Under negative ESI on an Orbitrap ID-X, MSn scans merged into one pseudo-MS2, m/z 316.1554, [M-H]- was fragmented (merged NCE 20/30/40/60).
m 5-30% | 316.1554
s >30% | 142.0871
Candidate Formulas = C18H23NO4 (-0.1 ppm), C16H25F2NOS (+0.6 ppm), C15H24FNO5 (-3.7 ppm); 15 CHNOPSFCl formulas within 5 ppm
Formula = C18H23NO4
Precursor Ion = C18H22NO4-
Fragments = 142.0871 C7H12NO2-
Smiles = CC1CC(C(=O)O)CN(C(=O)Cc2ccc3c(c2)CCCO3)C1
